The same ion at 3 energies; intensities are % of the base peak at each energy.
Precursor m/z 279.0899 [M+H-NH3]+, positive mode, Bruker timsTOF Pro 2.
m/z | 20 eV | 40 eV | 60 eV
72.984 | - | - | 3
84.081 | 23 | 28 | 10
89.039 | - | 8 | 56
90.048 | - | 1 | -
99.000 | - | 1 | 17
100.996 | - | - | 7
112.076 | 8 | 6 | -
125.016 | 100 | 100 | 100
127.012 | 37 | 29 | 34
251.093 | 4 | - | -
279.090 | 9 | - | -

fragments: 125.016 C7H6Cl+, 89.039 C7H5+, 84.081 C5H10N+
formula: C14H18ClN3O2
smiles: NC(=O)N1CCCC(C(=O)NCc2ccccc2Cl)C1
